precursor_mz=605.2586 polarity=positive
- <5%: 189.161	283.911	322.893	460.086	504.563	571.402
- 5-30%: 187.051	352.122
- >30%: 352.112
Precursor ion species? [2M+H]+. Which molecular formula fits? C14H17F3N2O2. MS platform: Bruker timsTOF Pro 2. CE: 60 eV. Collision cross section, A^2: 231.6.
